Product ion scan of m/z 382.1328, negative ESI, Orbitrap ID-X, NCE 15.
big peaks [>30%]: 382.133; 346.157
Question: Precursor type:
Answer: [M+Cl]-
Question: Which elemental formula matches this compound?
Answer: C18H22FN3O3
Question: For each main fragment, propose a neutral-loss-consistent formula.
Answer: 346.157 C18H21FN3O3-
Question: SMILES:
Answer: CC(=O)NC(Cc1c[nH]c2cc(F)ccc12)C(=O)N1CCC(CO)C1
